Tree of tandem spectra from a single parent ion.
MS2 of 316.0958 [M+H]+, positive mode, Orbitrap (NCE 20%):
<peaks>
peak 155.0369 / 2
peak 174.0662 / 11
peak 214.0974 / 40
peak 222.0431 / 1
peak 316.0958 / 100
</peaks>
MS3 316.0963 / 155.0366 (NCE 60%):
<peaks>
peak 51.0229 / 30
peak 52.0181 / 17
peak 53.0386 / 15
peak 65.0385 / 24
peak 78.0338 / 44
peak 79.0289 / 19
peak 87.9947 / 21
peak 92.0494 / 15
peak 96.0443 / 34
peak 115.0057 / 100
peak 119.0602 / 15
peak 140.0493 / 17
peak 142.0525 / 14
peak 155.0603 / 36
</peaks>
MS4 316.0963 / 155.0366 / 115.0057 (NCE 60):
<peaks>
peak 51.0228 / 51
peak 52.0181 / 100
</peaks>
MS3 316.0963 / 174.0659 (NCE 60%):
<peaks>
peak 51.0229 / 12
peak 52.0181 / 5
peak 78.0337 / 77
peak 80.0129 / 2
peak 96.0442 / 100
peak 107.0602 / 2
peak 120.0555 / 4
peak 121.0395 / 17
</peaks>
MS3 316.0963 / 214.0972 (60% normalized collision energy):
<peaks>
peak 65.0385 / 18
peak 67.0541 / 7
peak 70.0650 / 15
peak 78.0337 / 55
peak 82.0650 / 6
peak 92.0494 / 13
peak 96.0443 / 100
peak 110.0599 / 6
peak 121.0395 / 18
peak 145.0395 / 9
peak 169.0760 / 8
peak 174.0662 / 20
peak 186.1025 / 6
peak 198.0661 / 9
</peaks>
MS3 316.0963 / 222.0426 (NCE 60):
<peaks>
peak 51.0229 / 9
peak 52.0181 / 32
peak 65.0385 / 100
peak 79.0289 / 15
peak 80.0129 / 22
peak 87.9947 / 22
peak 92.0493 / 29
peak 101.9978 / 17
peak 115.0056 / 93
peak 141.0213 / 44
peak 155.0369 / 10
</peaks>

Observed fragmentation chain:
C15H15ClN5O+, minus C8H7N3O gives C7H8ClN2+, minus C3H4 gives C4H4ClN2+
C15H15ClN5O+, minus C6H7ClN2 gives C9H8N3O+
C15H15ClN5O+, minus C3H3ClN2 gives C12H12N3O+
- From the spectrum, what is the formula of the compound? C15H14ClN5O
- Which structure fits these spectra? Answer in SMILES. O=c1cc(N2CC(Cn3cc(Cl)cn3)C2)nc2ccccn12
